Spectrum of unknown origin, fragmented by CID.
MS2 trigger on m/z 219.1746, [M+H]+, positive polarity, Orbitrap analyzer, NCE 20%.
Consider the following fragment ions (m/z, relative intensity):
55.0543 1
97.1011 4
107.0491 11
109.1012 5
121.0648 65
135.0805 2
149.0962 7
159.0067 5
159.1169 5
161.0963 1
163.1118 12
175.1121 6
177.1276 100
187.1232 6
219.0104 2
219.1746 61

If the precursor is [M+H]+, then M = 219.1746 - 1.0073 = 218.1673 Da.
A 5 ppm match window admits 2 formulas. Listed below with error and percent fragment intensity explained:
C15H22O +1.2 ppm, 95%
C12H23FO2 -4.1 ppm, 3%
Fragment-based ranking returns C15H22O; error = +1.2 ppm, RDBE = 5.
Proposed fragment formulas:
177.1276 C12H17O+, loss of C3H6
175.1121 C12H15O+, loss of C3H8
163.1118 C11H15O+, loss of C4H8
149.0962 C10H13O+, loss of C5H10
121.0648 C8H9O+, loss of C7H14
109.1012 C8H13+, loss of C7H10O
107.0491 C7H7O+, loss of C8H16
Likely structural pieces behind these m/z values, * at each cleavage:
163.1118 *CC1=CC(=O)C2C(C1(*)C)C2(C)C
What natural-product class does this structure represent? Terpenoids / Sesquiterpenoids
Our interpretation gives Aristolone (C15H22O): C1(C)CCCC2=CC(=O)C3C(C3(C)C)C21C
